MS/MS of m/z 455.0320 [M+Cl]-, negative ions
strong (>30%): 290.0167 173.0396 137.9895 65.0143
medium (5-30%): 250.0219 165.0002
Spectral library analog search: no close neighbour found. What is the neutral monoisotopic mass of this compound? 420.0623. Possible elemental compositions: C19H15ClF2N4OS (+0.7 ppm), C13H22ClF5O3S2 (+1.7 ppm), C16H21O9PS (-4.3 ppm); 155 CHNOPSFCl formulas within 5 ppm. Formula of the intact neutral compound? C19H15ClF2N4OS. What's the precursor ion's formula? C19H15Cl2F2N4OS-. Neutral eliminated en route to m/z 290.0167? C6H6ClF2N. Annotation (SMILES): O=C(CSc1cc(NCc2ccc(Cl)cc2)ncn1)Nc1cc(F)ccc1F. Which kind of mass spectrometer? Orbitrap ID-X. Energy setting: 60% (normalized).
